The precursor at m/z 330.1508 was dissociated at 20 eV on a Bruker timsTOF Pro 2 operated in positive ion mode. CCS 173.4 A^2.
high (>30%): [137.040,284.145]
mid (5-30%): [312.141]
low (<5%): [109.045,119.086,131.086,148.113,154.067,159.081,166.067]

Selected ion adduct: [M+H]+
Neutral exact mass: 329.1427
Possible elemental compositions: C12H20FN7OS (+0.4 ppm), C19H20FNO3 (+2.4 ppm), C13H25ClFNO5 (+9.1 ppm); 45 CHNOPSFCl formulas within 10 ppm
Formula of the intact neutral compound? C19H20FNO3
Note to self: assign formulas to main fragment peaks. 312.141 C19H19FNO2+, 284.145 C18H19FNO+, 137.040 C8H6FO+
Report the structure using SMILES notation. CCC(CNC(=O)c1cccc(F)c1C)(C(=O)O)c1ccccc1
